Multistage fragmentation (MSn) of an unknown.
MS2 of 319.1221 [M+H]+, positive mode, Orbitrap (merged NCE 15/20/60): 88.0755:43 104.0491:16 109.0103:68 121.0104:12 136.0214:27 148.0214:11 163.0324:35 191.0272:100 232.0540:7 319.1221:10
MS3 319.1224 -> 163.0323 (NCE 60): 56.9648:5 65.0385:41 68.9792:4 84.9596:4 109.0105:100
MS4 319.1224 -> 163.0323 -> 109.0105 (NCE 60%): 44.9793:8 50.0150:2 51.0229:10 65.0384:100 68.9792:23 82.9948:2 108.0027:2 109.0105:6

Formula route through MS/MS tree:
C15H19N4O2S+ -(C7H12N2O2)-> C8H7N2S+ -(C2H2N2)-> C6H5S+
{"formula": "C15H18N4O2S", "smiles": "Cc1nc(C#N)c(NCC(c2cccs2)N2CCOCC2)o1"}
